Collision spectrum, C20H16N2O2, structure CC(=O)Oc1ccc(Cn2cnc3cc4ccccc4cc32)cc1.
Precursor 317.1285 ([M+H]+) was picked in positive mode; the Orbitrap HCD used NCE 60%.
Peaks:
91.054	39	C7H7+
118.041	30	C8H6O+
121.064	999	C8H9O+
149.059	395	C9H9O2+
168.068	81	C11H8N2+
